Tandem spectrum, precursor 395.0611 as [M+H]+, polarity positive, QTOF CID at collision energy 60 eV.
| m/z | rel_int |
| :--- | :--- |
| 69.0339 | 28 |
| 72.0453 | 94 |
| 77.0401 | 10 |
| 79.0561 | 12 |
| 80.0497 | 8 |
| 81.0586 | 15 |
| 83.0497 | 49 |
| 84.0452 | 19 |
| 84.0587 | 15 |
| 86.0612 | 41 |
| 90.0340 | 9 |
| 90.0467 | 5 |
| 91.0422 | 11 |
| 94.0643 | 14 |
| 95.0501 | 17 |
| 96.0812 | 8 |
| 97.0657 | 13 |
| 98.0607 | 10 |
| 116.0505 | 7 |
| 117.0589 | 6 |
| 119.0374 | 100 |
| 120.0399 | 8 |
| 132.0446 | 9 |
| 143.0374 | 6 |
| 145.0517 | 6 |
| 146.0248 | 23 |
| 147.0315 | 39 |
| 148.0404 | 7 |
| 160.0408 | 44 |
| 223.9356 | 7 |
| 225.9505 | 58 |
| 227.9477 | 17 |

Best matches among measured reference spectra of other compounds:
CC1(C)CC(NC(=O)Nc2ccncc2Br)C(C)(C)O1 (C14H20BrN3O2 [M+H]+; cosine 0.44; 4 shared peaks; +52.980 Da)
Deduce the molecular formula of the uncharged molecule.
C17H19BrN2O4
Total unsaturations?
9
What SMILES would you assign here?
CCOc1cc(C#N)cc(Br)c1OCC(=O)N1CC(O)(C2CC2)C1
